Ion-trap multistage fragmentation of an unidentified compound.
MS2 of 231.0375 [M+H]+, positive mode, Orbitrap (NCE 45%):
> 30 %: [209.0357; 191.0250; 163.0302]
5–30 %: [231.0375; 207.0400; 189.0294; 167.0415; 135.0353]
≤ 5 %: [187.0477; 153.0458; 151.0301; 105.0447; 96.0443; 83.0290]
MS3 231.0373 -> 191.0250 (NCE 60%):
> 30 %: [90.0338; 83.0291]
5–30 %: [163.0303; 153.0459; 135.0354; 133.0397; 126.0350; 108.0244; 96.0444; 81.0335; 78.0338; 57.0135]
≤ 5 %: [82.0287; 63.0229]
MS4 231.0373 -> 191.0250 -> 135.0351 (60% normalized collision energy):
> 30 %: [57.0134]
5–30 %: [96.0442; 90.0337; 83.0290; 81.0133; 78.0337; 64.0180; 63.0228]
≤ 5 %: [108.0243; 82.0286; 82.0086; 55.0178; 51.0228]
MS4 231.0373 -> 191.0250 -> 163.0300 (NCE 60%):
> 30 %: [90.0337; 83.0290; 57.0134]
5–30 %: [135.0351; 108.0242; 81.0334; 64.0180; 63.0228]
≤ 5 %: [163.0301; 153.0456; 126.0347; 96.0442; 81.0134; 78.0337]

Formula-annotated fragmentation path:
C9H6F3N2O2+ -(F2H2)-> C9H4FN2O2+ -(C2O2)-> C7H4FN2+
C9H6F3N2O2+ -(F2H2)-> C9H4FN2O2+ -(CO)-> C8H4FN2O+
formula	C9H5F3N2O2
smiles	O=C(O)c1c(C(F)(F)F)nc2ccccn12
